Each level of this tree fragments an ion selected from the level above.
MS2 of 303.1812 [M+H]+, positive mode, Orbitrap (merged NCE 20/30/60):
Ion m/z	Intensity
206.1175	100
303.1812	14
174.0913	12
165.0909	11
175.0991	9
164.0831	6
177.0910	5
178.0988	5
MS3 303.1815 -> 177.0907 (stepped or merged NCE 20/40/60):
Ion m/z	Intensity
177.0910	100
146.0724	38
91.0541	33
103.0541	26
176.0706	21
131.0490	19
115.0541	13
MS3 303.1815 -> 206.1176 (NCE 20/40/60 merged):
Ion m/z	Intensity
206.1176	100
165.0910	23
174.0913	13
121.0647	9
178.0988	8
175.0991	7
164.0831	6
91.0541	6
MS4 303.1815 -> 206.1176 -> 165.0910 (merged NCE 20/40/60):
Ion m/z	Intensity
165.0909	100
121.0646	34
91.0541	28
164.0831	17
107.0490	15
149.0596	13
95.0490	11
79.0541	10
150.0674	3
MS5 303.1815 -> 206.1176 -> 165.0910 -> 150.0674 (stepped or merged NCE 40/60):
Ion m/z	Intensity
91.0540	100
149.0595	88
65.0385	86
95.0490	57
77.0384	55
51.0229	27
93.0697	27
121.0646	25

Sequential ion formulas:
C16H23N4O2+ -(C5H10N4)-> C11H13O2+
C16H23N4O2+ -(C4H7N3)-> C12H16NO2+ -(C2H3N)-> C10H13O2+ -(CH3)-> C9H10O2+
Which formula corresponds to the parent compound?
C16H22N4O2
Please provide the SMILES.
C1CN(Cc2nnc(C)n2C)Cc2cc(OC)c(OC)cc21
